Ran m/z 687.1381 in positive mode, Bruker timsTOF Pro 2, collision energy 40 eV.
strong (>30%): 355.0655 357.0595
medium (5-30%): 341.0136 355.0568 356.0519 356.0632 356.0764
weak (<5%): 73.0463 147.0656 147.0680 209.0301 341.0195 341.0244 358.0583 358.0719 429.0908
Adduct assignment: [2M+Na]+
Exact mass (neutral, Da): 332.0739
Best-fit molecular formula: C14H15ClF2N2O3
Report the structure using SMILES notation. O=C1CCCC(C(=O)Nc2ccc(Cl)cc2OCC(F)F)N1
Compound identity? (2R)-N-[4-chloro-2-(2,2-difluoroethoxy)phenyl]-6-oxopiperidine-2-carboxamide
